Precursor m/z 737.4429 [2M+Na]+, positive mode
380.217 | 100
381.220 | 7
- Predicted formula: C18H27N7O
- Assign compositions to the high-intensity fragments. 380.217 C18H27N7NaO+
- Instrument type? Bruker timsTOF Pro 2
- Energy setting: 40 eV
- Collision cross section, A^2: 273.7
